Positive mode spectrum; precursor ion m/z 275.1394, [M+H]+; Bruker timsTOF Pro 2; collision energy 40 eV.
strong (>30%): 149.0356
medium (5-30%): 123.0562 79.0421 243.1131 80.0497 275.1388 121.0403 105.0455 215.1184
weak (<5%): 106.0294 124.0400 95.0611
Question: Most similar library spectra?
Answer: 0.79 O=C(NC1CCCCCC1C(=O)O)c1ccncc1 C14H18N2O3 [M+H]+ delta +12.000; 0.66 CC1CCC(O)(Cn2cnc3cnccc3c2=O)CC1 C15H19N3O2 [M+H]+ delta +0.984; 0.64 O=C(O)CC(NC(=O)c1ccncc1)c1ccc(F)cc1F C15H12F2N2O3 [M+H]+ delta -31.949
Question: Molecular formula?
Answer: C15H18N2O3
Question: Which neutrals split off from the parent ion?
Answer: CH4O (methanol) to 243.1131
Question: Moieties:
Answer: ester; amide; methoxy; pyridine
Question: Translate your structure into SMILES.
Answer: COC(=O)C1C2CCC(C2)C1NC(=O)c1ccncc1
